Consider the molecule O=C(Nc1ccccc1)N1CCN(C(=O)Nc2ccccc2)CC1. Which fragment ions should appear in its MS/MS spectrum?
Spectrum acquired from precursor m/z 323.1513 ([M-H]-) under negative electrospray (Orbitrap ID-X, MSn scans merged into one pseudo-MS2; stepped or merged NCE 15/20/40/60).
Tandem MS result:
{"ms2": {"41.9983": 11,"56.0504": 2,"81.0457": 5,"92.0503": 5,"118.0298": 16,"204.1137": 100}}
